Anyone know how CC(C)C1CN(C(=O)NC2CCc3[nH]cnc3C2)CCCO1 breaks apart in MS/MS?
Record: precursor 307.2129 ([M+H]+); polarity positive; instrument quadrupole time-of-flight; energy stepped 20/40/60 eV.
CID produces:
77.0394 4
88.0764 4 C4H10NO+
94.0659 12 C6H8N+
95.0614 11 C5H7N2+
100.1126 2 C6H14N+
104.0501 6 C7H6N+
119.0612 3 C7H7N2+
121.0766 31 C7H9N2+
126.1283 3 C8H16N+
144.1388 74 C8H18NO+
164.0823 100 C8H10N3O+
170.1181 3 C9H16NO2+
307.2135 68 C16H27N4O2+
